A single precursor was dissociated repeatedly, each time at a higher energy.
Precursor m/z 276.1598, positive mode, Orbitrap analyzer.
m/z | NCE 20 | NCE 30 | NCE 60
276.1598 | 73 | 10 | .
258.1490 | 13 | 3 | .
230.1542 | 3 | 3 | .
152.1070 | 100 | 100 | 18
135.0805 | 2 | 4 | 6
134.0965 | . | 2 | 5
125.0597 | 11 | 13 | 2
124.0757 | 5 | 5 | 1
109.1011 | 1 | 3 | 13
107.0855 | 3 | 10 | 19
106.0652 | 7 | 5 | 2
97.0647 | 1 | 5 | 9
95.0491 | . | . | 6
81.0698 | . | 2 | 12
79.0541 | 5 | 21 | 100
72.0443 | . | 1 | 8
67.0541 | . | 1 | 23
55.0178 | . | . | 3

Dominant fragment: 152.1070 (C9H14NO+) at low energy, 79.0541 (C6H7+) at high energy.
Adduct: [M+H]+
Fragments: 258.1490 C16H20NO2+; 152.1070 C9H14NO+; 125.0597 C7H9O2+; 109.1011 C8H13+; 107.0855 C8H11+; 81.0698 C6H9+; 79.0541 C6H7+; 67.0541 C5H7+
Formula: C16H21NO3
Smiles: O=C(O)C1CC=CC(NC(=O)C2CC3C=CC2CC3)C1
